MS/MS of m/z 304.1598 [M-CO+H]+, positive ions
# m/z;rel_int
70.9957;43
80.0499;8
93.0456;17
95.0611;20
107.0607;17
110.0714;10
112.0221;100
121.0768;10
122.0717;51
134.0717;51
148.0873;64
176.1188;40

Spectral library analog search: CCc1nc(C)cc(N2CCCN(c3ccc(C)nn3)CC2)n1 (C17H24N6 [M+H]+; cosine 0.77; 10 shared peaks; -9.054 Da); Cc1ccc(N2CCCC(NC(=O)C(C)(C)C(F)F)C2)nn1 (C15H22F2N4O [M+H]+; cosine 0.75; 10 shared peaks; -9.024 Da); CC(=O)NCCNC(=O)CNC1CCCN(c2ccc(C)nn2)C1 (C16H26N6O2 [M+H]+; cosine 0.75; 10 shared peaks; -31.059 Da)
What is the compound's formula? C16H21N5OS
Precursor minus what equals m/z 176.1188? C5H8N2S
Propose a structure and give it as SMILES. Cc1nc(CN2CCCN(C(=O)Nc3cccnc3)CC2)cs1
Which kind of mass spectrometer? Bruker timsTOF Pro 2
CE: 60 eV
Collision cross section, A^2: 169.5
